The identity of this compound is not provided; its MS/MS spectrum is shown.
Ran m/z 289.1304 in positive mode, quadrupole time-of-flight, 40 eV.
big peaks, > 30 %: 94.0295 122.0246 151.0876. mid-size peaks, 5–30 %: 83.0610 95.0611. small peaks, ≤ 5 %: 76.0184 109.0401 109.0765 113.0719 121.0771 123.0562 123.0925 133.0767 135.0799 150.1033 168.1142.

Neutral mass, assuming [M+H]+: 289.1304 - 1.0073 = 288.1231 Da.
Candidate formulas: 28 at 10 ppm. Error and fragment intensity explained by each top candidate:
C11H17FN4O4 -0.9 ppm, 100%
C14H16N4O3 +3.1 ppm, 100%
C9H17ClN8O +6.0 ppm, 100%
Fragment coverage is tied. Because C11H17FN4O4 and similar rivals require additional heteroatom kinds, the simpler C14H16N4O3 is chosen (+3.1 ppm; RDBE 9).
Major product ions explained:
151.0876 C8H11N2O+, loss of C6H6N2O2
122.0246 C6H4NO2+, loss of C8H13N3O
95.0611 C5H7N2+, loss of C9H10N2O3
94.0295 C5H4NO+, loss of C9H13N3O2
83.0610 C4H7N2+, loss of C10H10N2O3
Substructures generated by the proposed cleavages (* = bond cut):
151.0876 *C1CCOC1c1ccnn1C
122.0246 *C(=O)c1cncc(O)c1
95.0611 *C(*)c1ccnn1C
94.0295 *c1cncc(O)c1
These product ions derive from Cn1nccc1C1OCCC1NC(=O)c1cncc(O)c1, molecular formula C14H16N4O3.
